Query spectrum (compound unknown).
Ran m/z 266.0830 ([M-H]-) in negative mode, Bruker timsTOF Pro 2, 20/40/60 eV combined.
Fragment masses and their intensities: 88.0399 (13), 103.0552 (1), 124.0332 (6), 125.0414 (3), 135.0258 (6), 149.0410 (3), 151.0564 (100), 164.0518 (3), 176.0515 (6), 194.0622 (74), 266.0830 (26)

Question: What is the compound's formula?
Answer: C13H14FNO4
Question: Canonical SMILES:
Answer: O=C(O)CCNC(=O)C1COc2ccc(F)cc2C1
